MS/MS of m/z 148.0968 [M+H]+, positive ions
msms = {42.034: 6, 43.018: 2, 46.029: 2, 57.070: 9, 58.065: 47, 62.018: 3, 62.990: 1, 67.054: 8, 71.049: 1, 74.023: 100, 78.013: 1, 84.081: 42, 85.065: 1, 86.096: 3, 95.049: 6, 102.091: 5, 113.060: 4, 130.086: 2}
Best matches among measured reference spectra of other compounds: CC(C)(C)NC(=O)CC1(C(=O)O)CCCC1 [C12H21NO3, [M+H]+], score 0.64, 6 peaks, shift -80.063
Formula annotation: C6H13NO3
Major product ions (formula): 84.081 C5H10N+, 74.023 C2H4NO2+, 67.054 C5H7+, 58.065 C3H8N+, 57.070 C4H9+
Compound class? Carboxylic acids and derivatives / Amino acids, peptides, and analogues
Anyone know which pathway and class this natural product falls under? Amino acids and Peptides > Small peptides > Aminoacids
What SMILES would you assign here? CC(O)C(C)C(N)C(=O)O
Name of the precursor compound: Hydroxyisoleucine
Source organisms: Trigonella foenum-graecum
Instrument: Orbitrap ID-X
Which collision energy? NCE 30
